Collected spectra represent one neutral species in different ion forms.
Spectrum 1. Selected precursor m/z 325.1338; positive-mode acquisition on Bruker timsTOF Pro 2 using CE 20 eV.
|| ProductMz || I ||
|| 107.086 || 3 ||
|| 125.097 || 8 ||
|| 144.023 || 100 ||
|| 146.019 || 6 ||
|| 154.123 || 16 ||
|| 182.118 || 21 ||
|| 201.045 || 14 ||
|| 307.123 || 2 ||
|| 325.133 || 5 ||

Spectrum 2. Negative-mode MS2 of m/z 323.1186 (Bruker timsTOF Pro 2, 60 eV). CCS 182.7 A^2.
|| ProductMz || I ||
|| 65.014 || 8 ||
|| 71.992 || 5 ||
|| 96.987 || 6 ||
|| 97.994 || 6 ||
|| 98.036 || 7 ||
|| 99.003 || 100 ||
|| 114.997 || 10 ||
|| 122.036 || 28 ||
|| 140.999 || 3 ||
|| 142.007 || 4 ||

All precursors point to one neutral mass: 324.1265 from 325.1338 as [M+H]+, 324.1259 from 323.1186 as [M-H]-.
Predicted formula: C14H20N4O3S
Note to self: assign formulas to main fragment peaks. from the [M-H]- precursor, 142.007 C4H4N3OS-; 99.003 C3H3N2S-; 97.994 C3H2N2S-; 96.987 C3HN2S-; 65.014 C3HN2-
Inferred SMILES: NC(=O)c1cnc(NC(=O)CNC(=O)CCC2CCCC2)s1
